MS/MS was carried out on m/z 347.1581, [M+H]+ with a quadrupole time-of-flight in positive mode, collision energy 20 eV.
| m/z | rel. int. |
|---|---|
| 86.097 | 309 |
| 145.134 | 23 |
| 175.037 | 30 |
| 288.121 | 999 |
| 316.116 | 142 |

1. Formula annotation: C16H21F3N2O3
2. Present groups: amide; benzene ring; trifluoromethyl
3. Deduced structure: CNC(=O)C(CC(C)C)NC(=O)Cc1ccc(OC(F)(F)F)cc1
4. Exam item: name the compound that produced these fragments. N,4-dimethyl-2-{2-[4-(trifluoromethoxy)phenyl]acetamido}pentanamide
